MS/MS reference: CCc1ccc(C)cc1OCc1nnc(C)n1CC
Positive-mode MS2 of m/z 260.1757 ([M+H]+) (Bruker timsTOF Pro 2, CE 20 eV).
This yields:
* mz[97.063]=0.13
* mz[110.073]=0.06
* mz[112.087]=0.08
* mz[124.086]=0.20
* mz[124.090]=0.06
* mz[125.095]=0.81
* mz[154.147]=0.02
* mz[232.143]=0.19
* mz[260.177]=1.00
Ion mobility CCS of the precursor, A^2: 239.1
